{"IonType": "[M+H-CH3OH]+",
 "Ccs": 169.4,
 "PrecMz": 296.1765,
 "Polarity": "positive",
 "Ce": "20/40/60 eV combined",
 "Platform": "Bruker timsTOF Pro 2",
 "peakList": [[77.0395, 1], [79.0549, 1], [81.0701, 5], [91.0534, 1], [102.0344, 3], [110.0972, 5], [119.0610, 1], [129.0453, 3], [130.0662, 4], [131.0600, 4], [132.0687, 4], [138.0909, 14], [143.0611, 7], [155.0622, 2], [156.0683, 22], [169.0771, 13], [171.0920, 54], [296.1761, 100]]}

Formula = C19H25N3O2
Smiles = n1(C2CC2)c(CNC2CCC(C(=O)OC)CC2)nc2ccccc21
